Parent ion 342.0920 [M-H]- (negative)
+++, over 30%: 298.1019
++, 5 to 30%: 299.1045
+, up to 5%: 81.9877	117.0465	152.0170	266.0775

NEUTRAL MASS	343.0991
CANDIDATE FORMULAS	C17H17N3O3S (+0.6 ppm), C12H24Cl2N3O2P (+2.8 ppm), C14H24ClF2NS2 (-4.1 ppm), C9H22ClN7OS2 (-6.7 ppm); 76 CHNOPSFCl formulas within 10 ppm
FORMULA	C17H17N3O3S
FRAGMENTS	298.1019 C16H16N3OS-
SMILES	c1(C(=O)NC(C)c2nc3ccccc3n2CC)ccc(C(=O)O)s1
NAME	5-{[1-(1-ethyl-1H-1,3-benzodiazol-2-yl)ethyl]carbamoyl}thiophene-2-carboxylic acid
INSTRUMENT	Bruker timsTOF Pro 2
COLLISION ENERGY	20/40/60 eV combined
CCS	261.8
